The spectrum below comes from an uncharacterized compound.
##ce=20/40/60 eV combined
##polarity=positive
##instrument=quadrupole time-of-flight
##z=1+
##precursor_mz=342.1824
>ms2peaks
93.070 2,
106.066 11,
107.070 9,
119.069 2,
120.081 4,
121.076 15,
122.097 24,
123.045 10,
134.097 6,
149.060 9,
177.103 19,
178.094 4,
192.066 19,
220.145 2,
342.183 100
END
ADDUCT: [M+H]+
FORMULA: C19H23N3O3
SMILES: CC(C)(CNC(=O)N1CCOc2cc(O)ccc2C1)c1ccncc1
NAME: 8-hydroxy-N-[2-methyl-2-(pyridin-4-yl)propyl]-2,3,4,5-tetrahydro-1,4-benzoxazepine-4-carboxamide
